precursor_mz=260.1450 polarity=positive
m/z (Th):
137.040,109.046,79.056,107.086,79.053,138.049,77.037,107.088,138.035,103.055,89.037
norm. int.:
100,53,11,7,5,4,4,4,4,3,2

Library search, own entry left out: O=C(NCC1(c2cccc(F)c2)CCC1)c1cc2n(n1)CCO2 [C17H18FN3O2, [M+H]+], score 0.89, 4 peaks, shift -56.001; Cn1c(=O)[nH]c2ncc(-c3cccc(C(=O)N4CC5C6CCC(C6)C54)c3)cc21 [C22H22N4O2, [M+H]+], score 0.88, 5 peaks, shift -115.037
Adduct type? [M+H-H2O]+
Possible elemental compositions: C9H20FN7S (-0.7 ppm), C16H20FNO2 (+1.7 ppm), C13H21F2NO3 (-2.4 ppm), C19H19NO (+5.9 ppm); 11 CHNOPSFCl formulas within 10 ppm
What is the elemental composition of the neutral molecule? C16H20FNO2
Assigned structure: Cc1cc(F)ccc1C(=O)NC1C2CCC(C2)C1CO
Instrument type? Bruker timsTOF Pro 2
CE: 40 eV
Collision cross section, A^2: 156.7
